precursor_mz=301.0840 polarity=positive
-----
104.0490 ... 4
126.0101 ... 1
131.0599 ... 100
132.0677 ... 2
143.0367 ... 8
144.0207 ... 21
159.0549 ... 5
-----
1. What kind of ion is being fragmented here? [M+H]+
2. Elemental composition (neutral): C15H13ClN4O
3. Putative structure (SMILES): c1(CNC(=O)Cc2c[nH]c3ncccc23)cc(Cl)ccn1
4. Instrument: Orbitrap ID-X
5. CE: NCE 60%
